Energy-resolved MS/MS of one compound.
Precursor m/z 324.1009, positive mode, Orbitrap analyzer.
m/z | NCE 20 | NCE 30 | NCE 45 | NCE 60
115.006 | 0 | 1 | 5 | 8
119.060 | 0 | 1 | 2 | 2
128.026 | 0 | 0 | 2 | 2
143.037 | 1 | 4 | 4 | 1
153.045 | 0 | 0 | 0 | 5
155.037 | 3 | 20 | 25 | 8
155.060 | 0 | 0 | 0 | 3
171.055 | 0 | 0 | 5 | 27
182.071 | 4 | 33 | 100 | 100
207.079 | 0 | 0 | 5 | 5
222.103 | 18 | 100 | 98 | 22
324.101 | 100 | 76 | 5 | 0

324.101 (C17H15ClN5+) rules the low-energy spectrum, and 182.071 (C11H8N3+) rules the high-energy one.
{"adduct": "[M+H]+", "formula": "C17H14ClN5", "name": "2-{3-[(4-chloro-1H-pyrazol-1-yl)methyl]azetidin-1-yl}quinoline-4-carbonitrile", "smiles": "c1cccc2c(C#N)cc(N3CC(Cn4cc(Cl)cn4)C3)nc12"}
